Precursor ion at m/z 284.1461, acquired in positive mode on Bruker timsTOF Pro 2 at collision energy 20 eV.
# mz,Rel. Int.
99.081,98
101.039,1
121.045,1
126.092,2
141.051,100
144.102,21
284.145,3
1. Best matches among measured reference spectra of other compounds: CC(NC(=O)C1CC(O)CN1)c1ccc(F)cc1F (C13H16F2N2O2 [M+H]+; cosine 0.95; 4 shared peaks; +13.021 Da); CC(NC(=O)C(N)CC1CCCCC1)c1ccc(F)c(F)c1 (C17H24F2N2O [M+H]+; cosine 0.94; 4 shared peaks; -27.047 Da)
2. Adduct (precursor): [M+H]+
3. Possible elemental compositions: C15H19F2NO2 (+1.5 ppm), C12H20F3NO3 (-2.5 ppm), C12H26ClNO2S (+5.5 ppm); 17 CHNOPSFCl formulas within 10 ppm
4. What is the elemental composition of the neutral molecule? C15H19F2NO2
5. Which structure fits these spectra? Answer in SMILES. CC1CC(C)C(C(=O)NC(C)c2ccc(F)c(F)c2)O1
